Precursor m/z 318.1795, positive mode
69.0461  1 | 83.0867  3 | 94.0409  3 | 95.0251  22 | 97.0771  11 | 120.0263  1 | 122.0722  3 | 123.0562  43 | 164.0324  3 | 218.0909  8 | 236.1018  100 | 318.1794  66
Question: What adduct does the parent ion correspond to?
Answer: [M+H]+
Question: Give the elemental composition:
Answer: C15H22F3N3O
Question: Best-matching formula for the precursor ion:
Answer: C15H23F3N3O+
Question: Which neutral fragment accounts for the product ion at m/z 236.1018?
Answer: C6H10
Question: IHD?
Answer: 5
Question: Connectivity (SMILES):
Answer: CCn1cc(C(=O)N(CCC(F)(F)F)C2CCCCC2)cn1
Question: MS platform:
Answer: Bruker timsTOF Pro 2
Question: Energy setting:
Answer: 20/40/60 eV combined
Question: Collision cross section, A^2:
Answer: 171.9
